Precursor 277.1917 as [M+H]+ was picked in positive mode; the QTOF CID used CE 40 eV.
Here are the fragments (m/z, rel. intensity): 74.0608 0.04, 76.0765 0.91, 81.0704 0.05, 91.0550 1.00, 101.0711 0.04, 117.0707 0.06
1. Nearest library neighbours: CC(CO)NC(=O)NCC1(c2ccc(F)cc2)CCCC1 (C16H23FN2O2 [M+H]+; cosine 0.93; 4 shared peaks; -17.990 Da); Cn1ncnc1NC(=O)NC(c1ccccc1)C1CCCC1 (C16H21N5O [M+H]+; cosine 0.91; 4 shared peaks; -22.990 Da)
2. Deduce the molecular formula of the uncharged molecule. C16H24N2O2
3. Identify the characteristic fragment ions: 91.0550 = benzyl/tropylium
4. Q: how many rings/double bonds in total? 6
5. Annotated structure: CN(CCO)C(=O)NC1CCC(Cc2ccccc2)C1
6. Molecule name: 1-(3-benzylcyclopentyl)-3-(2-hydroxyethyl)-3-methylurea
